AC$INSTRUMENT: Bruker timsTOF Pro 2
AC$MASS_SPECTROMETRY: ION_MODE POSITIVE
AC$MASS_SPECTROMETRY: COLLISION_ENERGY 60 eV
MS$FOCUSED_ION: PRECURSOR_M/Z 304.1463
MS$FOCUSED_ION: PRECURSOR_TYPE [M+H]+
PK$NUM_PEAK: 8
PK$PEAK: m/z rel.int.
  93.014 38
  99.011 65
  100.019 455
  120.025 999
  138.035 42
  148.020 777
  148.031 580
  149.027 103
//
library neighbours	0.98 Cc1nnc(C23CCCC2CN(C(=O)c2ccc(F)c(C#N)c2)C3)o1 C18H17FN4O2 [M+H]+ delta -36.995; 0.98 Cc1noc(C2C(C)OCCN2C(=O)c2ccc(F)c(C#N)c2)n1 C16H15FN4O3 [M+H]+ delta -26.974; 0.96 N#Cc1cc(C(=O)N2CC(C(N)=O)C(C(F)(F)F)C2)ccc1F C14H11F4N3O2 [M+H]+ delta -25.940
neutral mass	303.1383
candidate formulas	C10H24Cl2FN5 (-0.8 ppm), C13H19F2N3O3 (-1.4 ppm), C16H18FN3O2 (+2.4 ppm), C8H23ClFN7S (-5.9 ppm), C11H18F5N3O (+6.7 ppm); 27 CHNOPSFCl formulas within 10 ppm
formula	C16H18FN3O2
precursor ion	C16H19FN3O2+
fragments	149.027 C8H4FNO+, 148.020 C8H3FNO+, 138.035 C7H5FNO+, 120.025 C7H3FN+, 93.014 C6H2F+
smiles	N#Cc1cc(C(=O)N2CCN(C3CCOC3)CC2)ccc1F
